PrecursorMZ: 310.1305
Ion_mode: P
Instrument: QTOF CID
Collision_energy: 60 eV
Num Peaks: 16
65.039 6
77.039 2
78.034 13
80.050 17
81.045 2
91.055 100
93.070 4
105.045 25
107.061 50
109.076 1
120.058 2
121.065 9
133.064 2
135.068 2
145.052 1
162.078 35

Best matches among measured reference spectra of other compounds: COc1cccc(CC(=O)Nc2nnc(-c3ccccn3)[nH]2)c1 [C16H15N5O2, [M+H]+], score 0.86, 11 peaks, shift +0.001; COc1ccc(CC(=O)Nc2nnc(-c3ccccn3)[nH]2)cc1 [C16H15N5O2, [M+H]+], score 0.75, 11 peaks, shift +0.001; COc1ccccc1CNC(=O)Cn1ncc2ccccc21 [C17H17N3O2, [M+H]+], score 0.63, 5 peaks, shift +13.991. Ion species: [M+H]+. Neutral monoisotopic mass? 309.1226. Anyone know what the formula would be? C16H15N5O2. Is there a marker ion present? 91.055 = benzyl/tropylium. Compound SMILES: COc1ccccc1CC(=O)Nc1nnc(-c2ccccn2)[nH]1.
